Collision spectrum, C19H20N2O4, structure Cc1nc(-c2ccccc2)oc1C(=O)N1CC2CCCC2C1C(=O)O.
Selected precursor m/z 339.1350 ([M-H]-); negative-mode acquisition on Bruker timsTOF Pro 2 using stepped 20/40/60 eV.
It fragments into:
117.0351 (100, C8H5O-), 158.0610 (96, C10H8NO-), 339.1343 (85, C19H19N2O4-), 295.1450 (61, C18H19N2O2-), 144.0454 (14, C9H6NO-), 136.0771 (6, C8H10NO-), 186.0554 (5, C11H8NO2-), 130.0664 (4, C9H8N-), 120.0458 (3, C7H6NO-), 115.0434 (3, C8H5N-), 160.0769 (2, C10H10NO-)
CCS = 185.2
